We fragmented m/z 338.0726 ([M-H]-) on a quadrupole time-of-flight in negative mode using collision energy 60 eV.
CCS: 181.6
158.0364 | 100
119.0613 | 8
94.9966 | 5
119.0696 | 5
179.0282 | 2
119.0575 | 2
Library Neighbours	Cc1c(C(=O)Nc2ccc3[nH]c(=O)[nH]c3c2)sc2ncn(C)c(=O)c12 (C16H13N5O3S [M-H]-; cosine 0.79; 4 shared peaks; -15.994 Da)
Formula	C16H13N5O2S
Smiles	c12c(C)c(C(=O)Nc3nc4ccccc4[nH]3)sc1ncn(C)c2=O
